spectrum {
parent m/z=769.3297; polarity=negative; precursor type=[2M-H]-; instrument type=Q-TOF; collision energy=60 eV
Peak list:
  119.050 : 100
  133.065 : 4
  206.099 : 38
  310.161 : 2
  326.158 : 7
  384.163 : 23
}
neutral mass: 385.1689
formula: C22H24FNO4
rdbe: 11
smiles: CC(NC(=O)C1(c2ccc(F)cc2)CCCC1)c1ccc(OCC(=O)O)cc1
